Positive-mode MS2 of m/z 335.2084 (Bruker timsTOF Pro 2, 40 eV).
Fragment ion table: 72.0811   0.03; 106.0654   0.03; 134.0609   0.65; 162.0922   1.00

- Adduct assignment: [M+H]+
- Composition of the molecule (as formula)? C17H26N4O3
- Annotation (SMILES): CC(C)C(N)C(=O)NCC(=O)NC1CCCOC1c1ccncc1
